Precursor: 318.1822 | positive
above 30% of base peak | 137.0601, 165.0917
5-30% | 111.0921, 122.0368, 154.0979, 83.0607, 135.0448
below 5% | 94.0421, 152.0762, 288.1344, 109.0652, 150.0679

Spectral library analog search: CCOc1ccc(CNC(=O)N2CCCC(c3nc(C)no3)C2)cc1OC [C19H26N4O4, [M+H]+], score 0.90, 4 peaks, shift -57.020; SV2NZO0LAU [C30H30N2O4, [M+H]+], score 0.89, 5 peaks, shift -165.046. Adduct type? [M+H]+. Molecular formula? C17H23N3O3. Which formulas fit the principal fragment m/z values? 288.1344 C15H18N3O3+; 165.0917 C10H13O2+; 154.0979 C7H12N3O+; 137.0601 C8H9O2+; 135.0448 C8H7O2+; 122.0368 C5H4N3O+; 111.0921 C6H11N2+; 83.0607 C4H7N2+. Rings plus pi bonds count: 8. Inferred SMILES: c1(CC)cc(C(=O)NCc2ccc(OC)c(OCC)c2)n(C)n1. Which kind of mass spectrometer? Bruker timsTOF Pro 2. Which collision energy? 40 eV. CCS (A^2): 188.9.
